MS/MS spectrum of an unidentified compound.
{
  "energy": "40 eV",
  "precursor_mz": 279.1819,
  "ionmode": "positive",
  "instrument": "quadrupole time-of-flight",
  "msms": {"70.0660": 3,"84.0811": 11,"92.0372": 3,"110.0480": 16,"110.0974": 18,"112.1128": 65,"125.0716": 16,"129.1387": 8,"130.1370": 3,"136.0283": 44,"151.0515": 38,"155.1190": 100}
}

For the [M+H]+ case the neutral comes to 279.1819 - 1.0073 = 278.1746 Da.
Only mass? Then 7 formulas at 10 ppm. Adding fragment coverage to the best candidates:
C14H22N4O2 +1.2 ppm, 100%
C11H23FN4O3 -2.9 ppm, 78%
C9H23ClN8 +4.3 ppm, 80%
C14H22N4O2 accounts for m/z 136.0283 as C6H4N2O2+, something the runner-up C9H23ClN8 cannot do.
Formula C14H22N4O2 matches the most product ion signal (+1.2 ppm, 6 rings plus double bonds).
Sub-formulas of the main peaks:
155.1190 C8H15N2O+, loss of C6H8N2O
151.0515 C7H7N2O2+, loss of C7H16N2
136.0283 C6H4N2O2+, loss of C8H19N2
125.0716 C6H9N2O+, loss of C8H14N2O
112.1128 C7H14N+, loss of C7H9N3O2
110.0974 C7H12N+, loss of C7H11N3O2
110.0480 C5H6N2O+, loss of C9H17N2O
Substructures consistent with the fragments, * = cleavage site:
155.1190 *C(=O)NCC1CCCN(C)C1
151.0515 *C(=O)Nc1cccnc1OC
136.0283 *Oc1ncccc1NC(*)=O
125.0716 *Nc1cccnc1OC
ID: COc1ncccc1NC(=O)NCC1CCCN(C)C1  FORMULA: C14H22N4O2
Note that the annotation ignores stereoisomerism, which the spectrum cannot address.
